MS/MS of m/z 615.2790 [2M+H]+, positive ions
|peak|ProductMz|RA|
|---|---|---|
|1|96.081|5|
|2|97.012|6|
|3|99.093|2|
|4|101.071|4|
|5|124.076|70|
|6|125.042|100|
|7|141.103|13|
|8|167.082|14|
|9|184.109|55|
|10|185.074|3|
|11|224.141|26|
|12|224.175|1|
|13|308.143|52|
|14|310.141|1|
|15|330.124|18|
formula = C15H21N3O2S
fragments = 224.141 C11H18N3O2+, 184.109 C8H14N3O2+, 167.082 C8H11N2O2+, 141.103 C7H13N2O+, 125.042 C7H9S+, 124.076 C7H10NO+, 97.012 C5H5S+, 96.081 C6H10N+
smiles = N1(C2CC2)CC(NC(=O)NC(CC)c2cccs2)CC1=O
instrument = Bruker timsTOF Pro 2
collision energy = 40 eV
ccs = 238.7
